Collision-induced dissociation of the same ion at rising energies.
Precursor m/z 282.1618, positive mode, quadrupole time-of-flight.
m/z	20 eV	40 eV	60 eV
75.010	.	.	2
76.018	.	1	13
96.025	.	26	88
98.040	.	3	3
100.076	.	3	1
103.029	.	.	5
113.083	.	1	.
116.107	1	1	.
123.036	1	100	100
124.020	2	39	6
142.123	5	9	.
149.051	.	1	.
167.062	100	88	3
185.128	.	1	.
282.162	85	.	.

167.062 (C8H8FN2O+) is most intense at low collision energy but is overtaken by 123.036 (C6H4FN2+) at high collision energy.
1. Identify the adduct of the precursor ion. [M+H]+
2. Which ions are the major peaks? 167.062 C8H8FN2O+; 124.020 C6H3FNO+; 123.036 C6H4FN2+; 96.025 C5H3FN+; 76.018 C5H2N+
3. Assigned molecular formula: C14H20FN3O2
4. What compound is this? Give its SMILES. CCC1CN(CCNC(=O)c2ncccc2F)CCO1
5. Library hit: N-[2-(2-ethylmorpholin-4-yl)ethyl]-3-fluoropyridine-2-carboxamide
